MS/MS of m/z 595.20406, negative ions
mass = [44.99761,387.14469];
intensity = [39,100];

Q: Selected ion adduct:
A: [M+HCOO]-
Q: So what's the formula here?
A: C27H34O12
Q: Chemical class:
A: Lignan glycosides
Q: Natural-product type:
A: Shikimates and Phenylpropanoids > Lignans > Dibenzylbutyrolactone lignans
Q: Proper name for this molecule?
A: Tracheloside
Q: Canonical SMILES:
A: COc1ccc(CC2COC(=O)C2(O)Cc2ccc(OC3OC(CO)C(O)C(O)C3O)c(OC)c2)cc1OC
Q: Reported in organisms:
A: Trachelospermum asiaticum, Carthamus tinctorius, Trachelospermum jasminoides, Trachelospermum axillare, among others
Q: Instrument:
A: Orbitrap ID-X
Q: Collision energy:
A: NCE 30
